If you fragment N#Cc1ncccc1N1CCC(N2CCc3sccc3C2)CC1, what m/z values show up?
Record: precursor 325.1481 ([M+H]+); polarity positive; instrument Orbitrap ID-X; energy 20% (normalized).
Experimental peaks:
tall (>30%):
184.0867 [C11H10N3+] / 215.1289 [C12H15N4+] / 325.1476 [C18H21N4S+]
medium (5-30%):
70.0649 [C4H8N+]
short (<5%):
186.1022 [C11H12N3+]
